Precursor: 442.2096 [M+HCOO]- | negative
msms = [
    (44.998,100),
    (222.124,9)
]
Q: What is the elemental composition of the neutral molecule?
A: C21H27N5O3
Q: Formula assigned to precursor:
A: C22H28N5O5-
Q: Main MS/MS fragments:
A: 222.124 C11H16N3O2-
Q: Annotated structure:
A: CC(CNC(=O)N1CCC(NC(=O)C2CC2)CC1)c1nc(-c2ccccc2)no1
Q: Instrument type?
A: Orbitrap ID-X
Q: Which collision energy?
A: NCE 15%
